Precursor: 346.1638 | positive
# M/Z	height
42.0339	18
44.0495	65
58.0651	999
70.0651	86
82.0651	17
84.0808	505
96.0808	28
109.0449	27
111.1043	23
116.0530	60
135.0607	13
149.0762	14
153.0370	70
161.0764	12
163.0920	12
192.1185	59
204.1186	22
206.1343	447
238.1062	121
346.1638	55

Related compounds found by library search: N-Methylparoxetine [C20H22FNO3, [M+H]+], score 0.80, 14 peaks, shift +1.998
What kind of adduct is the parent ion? [M+H]+
Exact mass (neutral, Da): 345.1563
What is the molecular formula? C20H24FNOS
Precursor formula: C20H25FNOS+
Annotated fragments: 206.1343 C13H17FN+, 84.0808 C5H10N+, 58.0651 C3H8N+
Inferred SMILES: COc1ccc(SCC2CN(C)CCC2c2ccc(F)cc2)cc1
Instrument: Orbitrap ID-X
CE: NCE 45%
